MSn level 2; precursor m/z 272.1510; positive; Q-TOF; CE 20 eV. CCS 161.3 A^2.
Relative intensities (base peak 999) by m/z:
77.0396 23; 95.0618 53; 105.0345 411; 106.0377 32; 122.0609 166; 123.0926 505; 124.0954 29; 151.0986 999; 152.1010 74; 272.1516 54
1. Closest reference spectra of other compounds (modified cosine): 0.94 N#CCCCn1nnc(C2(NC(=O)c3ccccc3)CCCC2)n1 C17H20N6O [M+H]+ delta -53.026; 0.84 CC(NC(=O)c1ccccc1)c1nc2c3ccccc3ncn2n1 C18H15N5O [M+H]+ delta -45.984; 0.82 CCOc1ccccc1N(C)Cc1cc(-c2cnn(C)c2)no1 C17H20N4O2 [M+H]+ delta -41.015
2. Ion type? [M+H]+
3. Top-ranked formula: C14H17N5O
4. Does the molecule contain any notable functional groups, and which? amide, benzene ring
5. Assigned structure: Cn1nnc(C2(NC(=O)c3ccccc3)CCCC2)n1
